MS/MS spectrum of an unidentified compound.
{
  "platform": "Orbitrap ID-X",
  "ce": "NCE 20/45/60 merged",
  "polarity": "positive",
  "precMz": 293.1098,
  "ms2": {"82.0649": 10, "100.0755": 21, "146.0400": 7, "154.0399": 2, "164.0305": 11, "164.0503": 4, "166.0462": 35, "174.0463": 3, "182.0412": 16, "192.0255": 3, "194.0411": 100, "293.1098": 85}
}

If [M+H]+ is correct, the neutral compound is 293.1098 - 1.0073 = 292.1025 Da.
19 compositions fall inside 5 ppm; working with C15H14F2N2O2 (+0.6 ppm; RDBE 9).
Fragment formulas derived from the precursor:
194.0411 C10H6F2NO+, loss of C5H9NO
166.0462 C9H6F2N+, loss of C6H9NO2
164.0305 C9H4F2N+, loss of C6H11NO2
100.0755 C5H10NO+, loss of C10H5F2NO
82.0649 C5H8N+, loss of C10H7F2NO2
Conclusion: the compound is N1(C(=O)c2cnc3c(F)ccc(F)c3c2)CCCC(O)C1, formula C15H14F2N2O2.
